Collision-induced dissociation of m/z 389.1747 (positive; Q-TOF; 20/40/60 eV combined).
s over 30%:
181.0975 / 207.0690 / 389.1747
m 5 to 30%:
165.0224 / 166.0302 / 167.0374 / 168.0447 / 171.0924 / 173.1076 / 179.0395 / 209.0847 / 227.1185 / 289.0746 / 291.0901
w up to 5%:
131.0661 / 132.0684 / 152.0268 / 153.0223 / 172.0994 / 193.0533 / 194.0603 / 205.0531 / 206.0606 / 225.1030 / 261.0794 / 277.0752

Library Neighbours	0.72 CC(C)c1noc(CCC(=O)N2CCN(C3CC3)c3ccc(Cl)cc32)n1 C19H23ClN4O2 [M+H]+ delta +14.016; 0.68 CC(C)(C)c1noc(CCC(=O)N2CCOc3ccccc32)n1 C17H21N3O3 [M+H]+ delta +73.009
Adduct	[M+H]+
Candidate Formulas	C23H26F2OS (+0.5 ppm), C20H25ClN4O2 (+2.1 ppm), C13H28N2O11 (-4.9 ppm), C18H29FN2O2S2 (+5.1 ppm); 107 CHNOPSFCl formulas within 10 ppm
Formula	C20H25ClN4O2
Fragments	209.0847 C11H14ClN2+, 207.0690 C11H12ClN2+, 181.0975 C9H13N2O2+
Rdbe	10
Groups	amide, aniline nitrogen, benzene ring, aryl chloride
Smiles	CC(C)(C)c1noc(CCC(=O)N2CCN(C3CC3)c3ccc(Cl)cc32)n1
Name	3-(3-tert-butyl-1,2,4-oxadiazol-5-yl)-1-(7-chloro-4-cyclopropyl-1,2,3,4-tetrahydroquinoxalin-1-yl)propan-1-one
